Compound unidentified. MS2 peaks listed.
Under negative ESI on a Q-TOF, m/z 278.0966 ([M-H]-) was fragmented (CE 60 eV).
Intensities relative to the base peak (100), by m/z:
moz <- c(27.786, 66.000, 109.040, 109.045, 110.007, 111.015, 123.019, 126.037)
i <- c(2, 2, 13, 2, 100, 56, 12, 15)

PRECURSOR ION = C13H16N3O2S-
FORMULA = C13H17N3O2S
SMILES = c1sc(CNC(=O)c2c(C)noc2C)nc1C(C)C
